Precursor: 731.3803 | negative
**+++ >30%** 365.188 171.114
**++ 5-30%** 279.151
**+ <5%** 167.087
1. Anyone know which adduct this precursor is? [2M-H]-
2. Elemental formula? C22H26N2O3
3. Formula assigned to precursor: C44H51N4O6-
4. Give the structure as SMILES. CC(CC(=O)O)N1CCN(C(=O)C(c2ccccc2)c2ccccc2)CC1
5. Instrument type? Bruker timsTOF Pro 2
6. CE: stepped 20/40/60 eV
7. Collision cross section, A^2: 272.1
